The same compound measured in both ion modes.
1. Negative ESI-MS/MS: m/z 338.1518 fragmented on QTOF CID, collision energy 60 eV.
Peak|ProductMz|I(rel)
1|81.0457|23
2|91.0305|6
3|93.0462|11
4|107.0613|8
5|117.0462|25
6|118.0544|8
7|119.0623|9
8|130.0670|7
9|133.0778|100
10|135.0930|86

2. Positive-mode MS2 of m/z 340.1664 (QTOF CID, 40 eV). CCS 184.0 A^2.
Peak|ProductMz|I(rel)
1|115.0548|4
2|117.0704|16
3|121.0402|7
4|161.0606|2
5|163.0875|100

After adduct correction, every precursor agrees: 339.1591 from 338.1518 as [M-H]-, 339.1591 from 340.1664 as [M+H]+.
formula	C19H21N3O3
fragments	from the [M+H]+ precursor, 163.0875 C9H11N2O+; 121.0402 C6H5N2O+; 117.0704 C9H9+; 115.0548 C9H7+
smiles	CC1CCn2ncc(C(=O)N3CCc4c(cccc4C(=O)O)C3)c2C1
